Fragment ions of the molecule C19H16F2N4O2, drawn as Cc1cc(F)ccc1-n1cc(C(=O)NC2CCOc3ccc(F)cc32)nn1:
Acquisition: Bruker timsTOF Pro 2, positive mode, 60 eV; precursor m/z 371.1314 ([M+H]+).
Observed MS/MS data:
77.0384 11, 103.0548 100, 121.0456 7, 123.0608 79, 133.0453 12, 135.0487 16
148.0562 9, 151.0568 38
